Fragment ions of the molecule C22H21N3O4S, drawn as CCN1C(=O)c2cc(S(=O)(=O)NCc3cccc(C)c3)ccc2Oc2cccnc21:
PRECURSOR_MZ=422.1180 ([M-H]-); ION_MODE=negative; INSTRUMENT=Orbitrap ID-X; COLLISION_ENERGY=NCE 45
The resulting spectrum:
63.9622 225 O2S-
64.9700 999 HO2S-
161.0721 496
212.0830 43
226.0752 47 C13H10N2O2-
228.0703 62
239.0830 753 C14H11N2O2-
253.0860 152
257.0935 40
283.0736 49
303.0454 197
422.1200 249 C22H20N3O4S-
